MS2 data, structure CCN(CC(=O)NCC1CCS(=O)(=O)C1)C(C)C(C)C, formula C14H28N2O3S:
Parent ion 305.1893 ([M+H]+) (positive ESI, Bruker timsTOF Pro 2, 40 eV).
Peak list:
m/z 305.190, Int. 2 "C14H29N2O3S+" / m/z 237.109, Int. 2 /
m/z 235.112, Int. 100 "C9H19N2O3S+" / m/z 150.059, Int. 66 "C5H12NO2S+" /
m/z 133.032, Int. 24 "C5H9O2S+" / m/z 128.144, Int. 16 "C8H18N+" /
m/z 71.086, Int. 3 "C5H11+"
